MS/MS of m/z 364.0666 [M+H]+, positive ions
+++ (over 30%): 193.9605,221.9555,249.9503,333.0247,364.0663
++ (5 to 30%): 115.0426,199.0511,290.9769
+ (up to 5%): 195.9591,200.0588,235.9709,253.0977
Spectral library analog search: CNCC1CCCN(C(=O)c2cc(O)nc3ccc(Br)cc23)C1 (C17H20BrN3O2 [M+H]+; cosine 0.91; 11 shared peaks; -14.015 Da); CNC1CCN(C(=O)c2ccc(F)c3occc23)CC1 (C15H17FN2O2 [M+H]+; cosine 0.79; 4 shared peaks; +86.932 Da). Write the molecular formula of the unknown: C16H18BrN3O2. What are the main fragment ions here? 333.0247 C15H14BrN2O2+, 249.9503 C10H5BrNO2+, 193.9605 C8H5BrN+. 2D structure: CNC1CCCN(C(=O)c2cc(O)nc3ccc(Br)cc23)C1. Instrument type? Bruker timsTOF Pro 2. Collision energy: 20/40/60 eV combined. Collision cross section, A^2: 181.8.
